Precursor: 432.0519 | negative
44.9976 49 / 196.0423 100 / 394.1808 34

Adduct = [M+Cl]-
Formula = C17H19NO8S
Class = Organic acids and derivatives > Carboxylic acids and derivatives > Amino acids, peptides, and analogues
Smiles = Cc1oc(=O)oc1COC(=O)C1=C(C2CCCO2)SC2C(C(C)O)C(=O)N12
Instrument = Orbitrap ID-X
Collision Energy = stepped or merged NCE 15/20/60
